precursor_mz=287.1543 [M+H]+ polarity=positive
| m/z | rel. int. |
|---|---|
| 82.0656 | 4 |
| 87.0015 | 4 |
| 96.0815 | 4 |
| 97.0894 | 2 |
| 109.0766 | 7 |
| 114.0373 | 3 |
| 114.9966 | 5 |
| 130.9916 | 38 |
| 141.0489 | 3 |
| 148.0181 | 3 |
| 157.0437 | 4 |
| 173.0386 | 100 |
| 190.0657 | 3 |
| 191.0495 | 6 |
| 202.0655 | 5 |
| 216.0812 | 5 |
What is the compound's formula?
C12H22N4O2S
Name:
2-methyl-1-{[1-(propan-2-yl)-1H-imidazol-4-yl]sulfonyl}piperidin-4-amine
What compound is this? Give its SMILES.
S(=O)(=O)(c1cn(C(C)C)cn1)N1CCC(N)CC1C
MS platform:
Bruker timsTOF Pro 2
Which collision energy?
40 eV
Collision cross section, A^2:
167.8
